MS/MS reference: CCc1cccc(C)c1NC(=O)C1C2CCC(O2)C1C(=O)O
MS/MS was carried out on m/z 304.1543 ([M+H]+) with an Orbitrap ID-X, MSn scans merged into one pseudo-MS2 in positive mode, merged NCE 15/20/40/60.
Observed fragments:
```text
286.144 , 100
136.112 , 75
79.054 , 64
108.081 , 38
107.073 , 35
106.065 , 32
97.065 , 26
91.054 , 25
95.049 , 24
67.054 , 23
144.081 , 15
304.155 , 14
123.044 , 13
134.096 , 11
117.070 , 10
93.057 , 9
65.038 , 8
69.070 , 8
162.091 , 8
119.085 , 7
```
